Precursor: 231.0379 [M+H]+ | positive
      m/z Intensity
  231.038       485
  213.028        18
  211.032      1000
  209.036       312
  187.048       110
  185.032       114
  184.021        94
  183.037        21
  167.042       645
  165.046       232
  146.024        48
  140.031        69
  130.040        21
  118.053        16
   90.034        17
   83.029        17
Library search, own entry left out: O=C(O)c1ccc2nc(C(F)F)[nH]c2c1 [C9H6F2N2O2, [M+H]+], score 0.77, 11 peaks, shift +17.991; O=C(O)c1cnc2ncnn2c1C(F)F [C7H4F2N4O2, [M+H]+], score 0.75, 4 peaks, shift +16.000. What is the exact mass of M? 230.0303. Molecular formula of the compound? C9H5F3N2O2. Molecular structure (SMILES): O=C(O)c1ccc2nc(C(F)(F)F)[nH]c2c1. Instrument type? Orbitrap ID-X. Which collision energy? NCE 45.
